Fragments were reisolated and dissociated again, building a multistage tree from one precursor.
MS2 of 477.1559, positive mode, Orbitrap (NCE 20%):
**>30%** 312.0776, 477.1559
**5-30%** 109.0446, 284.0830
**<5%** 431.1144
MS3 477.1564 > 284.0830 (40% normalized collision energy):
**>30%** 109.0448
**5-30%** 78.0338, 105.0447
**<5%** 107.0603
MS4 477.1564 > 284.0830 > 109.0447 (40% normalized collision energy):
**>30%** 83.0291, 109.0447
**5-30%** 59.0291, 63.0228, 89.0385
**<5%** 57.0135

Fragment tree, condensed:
C25H22FN4O5+ -(C10H11NO3)-> C15H11FN3O2+ -(C8H5N3O2)-> C7H6F+
{"adduct": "[M+H]+", "formula": "C25H21FN4O5", "smiles": "CCOC(=O)c1ccccc1NC(=O)Cn1c(=O)n(Cc2ccc(F)cc2)c(=O)c2ncccc21"}
